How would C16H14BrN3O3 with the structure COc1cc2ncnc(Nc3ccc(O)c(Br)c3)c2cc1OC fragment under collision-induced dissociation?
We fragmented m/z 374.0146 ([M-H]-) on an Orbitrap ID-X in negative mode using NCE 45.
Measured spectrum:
[78.9187 100 <Br-> / 236.0460 18 / 250.0616 6 <C14H8N3O2-> / 251.0691 3 / 264.0406 18 / 278.0560 5 <C15H8N3O3-> / 315.9714 15 <C13H7BrN3O2-> / 343.9661 22 <C14H7BrN3O3-> / 357.9815 5 <C15H9BrN3O3-> / 358.9895 12 <C15H10BrN3O3->]
